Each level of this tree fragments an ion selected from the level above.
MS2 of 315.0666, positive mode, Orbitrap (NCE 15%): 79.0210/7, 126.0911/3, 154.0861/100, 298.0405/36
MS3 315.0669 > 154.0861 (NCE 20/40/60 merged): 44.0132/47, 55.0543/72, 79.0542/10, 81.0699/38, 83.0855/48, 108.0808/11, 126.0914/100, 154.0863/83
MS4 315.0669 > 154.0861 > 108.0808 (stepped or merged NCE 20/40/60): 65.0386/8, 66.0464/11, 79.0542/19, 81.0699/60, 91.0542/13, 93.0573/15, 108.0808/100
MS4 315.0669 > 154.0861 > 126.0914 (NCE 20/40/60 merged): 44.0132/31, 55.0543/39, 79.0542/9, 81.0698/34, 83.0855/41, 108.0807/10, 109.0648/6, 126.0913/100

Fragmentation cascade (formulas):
C14H17Cl2N2O2+ -(C6H5Cl2N)-> C8H12NO2+ -(CH2O2)-> C7H10N+
C14H17Cl2N2O2+ -(C6H5Cl2N)-> C8H12NO2+ -(CO)-> C7H12NO+
Question: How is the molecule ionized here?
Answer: [M+H]+
Question: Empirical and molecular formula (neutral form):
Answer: C14H16Cl2N2O2
Question: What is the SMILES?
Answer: Clc1cc(NC(=O)C2CCCCC2C(N)=O)ccc1Cl
Question: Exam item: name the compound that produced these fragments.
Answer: Lu AF21934
